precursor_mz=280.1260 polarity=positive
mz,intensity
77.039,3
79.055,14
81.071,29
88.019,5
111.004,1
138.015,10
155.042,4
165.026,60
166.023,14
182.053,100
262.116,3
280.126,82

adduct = [M+H]+
candidate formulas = C9H21N5OS2 (-0.1 ppm), C14H15F2N3O (+1.5 ppm), C9H13N9O2 (-1.8 ppm), C12H20F2NO2P (-4.5 ppm), C13H20ClF2NO (-5.1 ppm); 18 CHNOPSFCl formulas within 10 ppm
formula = C14H15F2N3O
precursor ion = C14H16F2N3O+
fragments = 182.053 C8H6F2N3+; 165.026 C8H3F2N2+; 81.071 C6H9+
groups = alcohol, benzene ring, aryl fluoride
smiles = OC1CCC(Nc2cnc3cc(F)c(F)cc3n2)CC1
instrument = Bruker timsTOF Pro 2
collision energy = 20/40/60 eV combined
ccs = 166.2
